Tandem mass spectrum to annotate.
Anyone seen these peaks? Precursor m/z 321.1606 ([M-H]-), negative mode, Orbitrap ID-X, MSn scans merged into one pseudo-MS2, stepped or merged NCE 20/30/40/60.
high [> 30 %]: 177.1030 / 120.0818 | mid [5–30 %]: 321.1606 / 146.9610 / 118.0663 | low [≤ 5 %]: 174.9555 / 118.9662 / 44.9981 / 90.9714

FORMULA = C20H22N2O2
NAME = N-(3,4-dimethylphenyl)-2-(2-oxo-4-phenyl-1-pyrrolidinyl)acetamide
SMILES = Cc1ccc(NC(=O)CN2CC(c3ccccc3)CC2=O)cc1C
